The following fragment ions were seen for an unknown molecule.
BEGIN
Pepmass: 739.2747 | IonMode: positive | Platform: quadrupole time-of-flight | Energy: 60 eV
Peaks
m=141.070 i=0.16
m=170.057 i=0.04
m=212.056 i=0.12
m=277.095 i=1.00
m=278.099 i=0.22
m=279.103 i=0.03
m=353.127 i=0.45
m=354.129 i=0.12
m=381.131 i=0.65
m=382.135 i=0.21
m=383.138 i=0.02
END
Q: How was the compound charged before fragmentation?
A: [2M+Na]+
Q: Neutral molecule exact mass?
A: 358.1430
Q: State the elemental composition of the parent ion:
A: C42H36N8NaO4+
Q: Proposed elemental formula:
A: C21H18N4O2
Q: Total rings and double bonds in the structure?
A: 15
Q: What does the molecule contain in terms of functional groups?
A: amide, benzene ring
Q: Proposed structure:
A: O=C(CCn1nnc2ccccc2c1=O)NCc1ccc2ccccc2c1
